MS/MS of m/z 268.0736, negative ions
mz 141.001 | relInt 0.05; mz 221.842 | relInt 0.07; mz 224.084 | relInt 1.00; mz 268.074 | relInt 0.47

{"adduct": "[M-H]-", "candidate_formulas": "C8H17Cl2N5O (-0.5 ppm), C11H12FN3O4 (-1.1 ppm), C12H16NO4P (-3.0 ppm), C14H11N3O3 (+3.1 ppm), C13H16ClNO3 (-3.7 ppm); 10 CHNOPSFCl formulas within 5 ppm", "formula": "C13H16ClNO3", "neutral_losses": "CO2 (carbon dioxide) to 224.084", "smiles": "CC(C)(C)C(=O)NCc1ccc(Cl)c(C(=O)O)c1", "name": "2-chloro-5-[(2,2-dimethylpropanamido)methyl]benzoic acid", "instrument": "Orbitrap ID-X", "collision_energy": "NCE 15%"}
